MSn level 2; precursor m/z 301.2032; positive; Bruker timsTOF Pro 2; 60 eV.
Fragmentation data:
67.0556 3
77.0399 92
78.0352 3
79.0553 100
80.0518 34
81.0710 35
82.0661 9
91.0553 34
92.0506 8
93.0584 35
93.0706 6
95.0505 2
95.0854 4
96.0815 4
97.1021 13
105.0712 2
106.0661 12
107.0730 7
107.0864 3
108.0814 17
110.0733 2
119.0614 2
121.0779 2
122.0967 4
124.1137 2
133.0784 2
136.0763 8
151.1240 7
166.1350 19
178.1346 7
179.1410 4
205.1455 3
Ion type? [M+H]+. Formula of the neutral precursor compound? C17H24N4O. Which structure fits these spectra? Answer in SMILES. o1nc(Cn2cc(C3CCCCCC3)nn2)c2c1CCCC2.
